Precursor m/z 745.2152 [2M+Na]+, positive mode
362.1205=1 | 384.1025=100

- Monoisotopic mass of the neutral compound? 361.1126
- Deduce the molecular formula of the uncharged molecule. C19H17F2NO4
- Which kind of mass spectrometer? Bruker timsTOF Pro 2
- Collision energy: stepped 20/40/60 eV
- CCS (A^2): 258.8
